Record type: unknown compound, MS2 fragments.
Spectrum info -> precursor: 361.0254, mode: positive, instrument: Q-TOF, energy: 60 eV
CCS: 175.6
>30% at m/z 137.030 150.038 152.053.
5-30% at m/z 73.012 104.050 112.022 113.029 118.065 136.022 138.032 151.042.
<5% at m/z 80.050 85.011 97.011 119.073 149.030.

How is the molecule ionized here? [M+H]+. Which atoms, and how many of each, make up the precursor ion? C14H15ClFN2O2S2+. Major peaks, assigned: 112.022 C5H6NS+. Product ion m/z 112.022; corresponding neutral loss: C9H9ClFNO2S. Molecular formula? C14H14ClFN2O2S2. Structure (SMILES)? Cc1cnc(C(NS(=O)(=O)c2ccc(F)c(Cl)c2)C2CC2)s1.
